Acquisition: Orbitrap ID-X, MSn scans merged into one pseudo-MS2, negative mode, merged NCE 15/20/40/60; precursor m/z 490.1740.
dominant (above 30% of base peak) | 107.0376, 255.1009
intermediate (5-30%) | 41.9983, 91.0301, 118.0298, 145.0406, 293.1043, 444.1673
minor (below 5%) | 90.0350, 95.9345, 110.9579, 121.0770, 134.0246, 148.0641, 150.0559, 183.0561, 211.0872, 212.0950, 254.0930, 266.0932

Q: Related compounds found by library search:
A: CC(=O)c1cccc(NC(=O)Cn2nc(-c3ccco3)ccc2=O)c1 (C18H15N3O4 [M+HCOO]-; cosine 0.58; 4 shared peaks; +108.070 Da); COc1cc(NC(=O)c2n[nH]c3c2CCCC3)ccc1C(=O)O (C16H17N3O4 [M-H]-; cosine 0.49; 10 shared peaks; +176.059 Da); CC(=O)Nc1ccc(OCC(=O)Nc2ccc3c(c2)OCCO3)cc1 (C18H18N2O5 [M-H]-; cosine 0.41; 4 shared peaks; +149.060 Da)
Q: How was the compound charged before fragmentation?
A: [M+HCOO]-
Q: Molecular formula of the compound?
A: C24H23N5O4
Q: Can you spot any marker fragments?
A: 41.9983 = cyanate
Q: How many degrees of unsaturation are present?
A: 16
Q: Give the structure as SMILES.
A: c12[nH]nc(C(=O)Nc3ccc(OCc4nnc(-c5ccc(OC)cc5)o4)cc3)c1CCCC2
